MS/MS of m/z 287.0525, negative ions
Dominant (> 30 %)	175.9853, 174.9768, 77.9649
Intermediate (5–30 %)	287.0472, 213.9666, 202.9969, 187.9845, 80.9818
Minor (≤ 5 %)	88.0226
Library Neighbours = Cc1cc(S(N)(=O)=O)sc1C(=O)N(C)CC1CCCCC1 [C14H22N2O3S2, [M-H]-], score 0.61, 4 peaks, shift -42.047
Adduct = [M-H]-
Candidate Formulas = C11H16N2O3S2 (-1.6 ppm), C11H13FN2O4S (+6.1 ppm), C8H9FN6O5 (-7.2 ppm); 56 CHNOPSFCl formulas within 10 ppm
Formula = C11H16N2O3S2
Fragments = 175.9853 C5H6NO2S2-; 174.9768 C5H5NO2S2-; 77.9649 NO2S-
Smiles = CCN(C(=O)c1sc(S(N)(=O)=O)cc1C)C1CC1
Instrument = Bruker timsTOF Pro 2
Collision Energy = 40 eV
Ccs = 168.7
